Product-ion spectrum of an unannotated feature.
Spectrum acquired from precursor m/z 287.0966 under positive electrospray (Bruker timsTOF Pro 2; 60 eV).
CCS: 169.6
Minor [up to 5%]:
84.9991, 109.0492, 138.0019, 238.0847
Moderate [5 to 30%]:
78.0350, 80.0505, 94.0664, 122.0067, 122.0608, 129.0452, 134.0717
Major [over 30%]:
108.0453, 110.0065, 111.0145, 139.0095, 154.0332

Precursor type [M+H]+; M(neutral) = 287.0966 - 1.0073 = 286.0893 Da.
Elemental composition C14H14N4OS (+1.7 ppm, RDBE 10), picked from 38 formulas within 10 ppm.
How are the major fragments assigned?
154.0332 C7H8NOS+, loss of C7H7N3
122.0067 C6H4NS+, loss of C8H11N3O
111.0145 C5H5NS+, loss of C9H10N3O
110.0065 C5H4NS+, loss of C9H11N3O
108.0453 C6H6NO+, loss of C8H9N3S
Fragment-to-structure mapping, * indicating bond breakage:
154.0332 *SCc1ccc(OC)nc1
122.0067 *SCc1ccc(*)nc1
108.0453 *c1ccc(OC)nc1
Identified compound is 3-{[(6-methoxypyridin-3-yl)methyl]sulfanyl}-5,6-dimethylpyridazine-4-carbonitrile; C14H14N4OS; COc1ccc(CSc2nnc(C)c(C)c2C#N)cn1
